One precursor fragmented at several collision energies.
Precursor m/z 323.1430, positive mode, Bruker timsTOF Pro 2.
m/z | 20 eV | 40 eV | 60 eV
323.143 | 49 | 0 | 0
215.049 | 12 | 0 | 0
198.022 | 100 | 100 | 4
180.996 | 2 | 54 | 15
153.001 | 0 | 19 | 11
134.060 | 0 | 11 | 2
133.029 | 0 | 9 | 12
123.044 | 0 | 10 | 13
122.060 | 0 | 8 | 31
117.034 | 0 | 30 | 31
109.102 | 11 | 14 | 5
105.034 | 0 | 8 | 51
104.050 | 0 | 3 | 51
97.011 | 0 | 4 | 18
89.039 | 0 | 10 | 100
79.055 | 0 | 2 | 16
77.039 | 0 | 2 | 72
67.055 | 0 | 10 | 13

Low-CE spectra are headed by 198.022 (C8H8NO3S+); high-CE spectra are headed by 89.039 (C7H5+).
Question: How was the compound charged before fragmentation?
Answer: [M+H-H2O]+
Question: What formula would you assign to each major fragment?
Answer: 198.022 C8H8NO3S+; 180.996 C8H5O3S+; 153.001 C7H5O2S+; 134.060 C8H8NO+; 123.044 C7H7O2+; 122.060 C7H8NO+; 117.034 C8H5O+; 109.102 C8H13+
Question: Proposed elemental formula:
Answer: C16H24N2O4S
Question: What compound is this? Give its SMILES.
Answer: Cc1c(C(=O)NCC2(O)CCCCCC2)cccc1S(N)(=O)=O
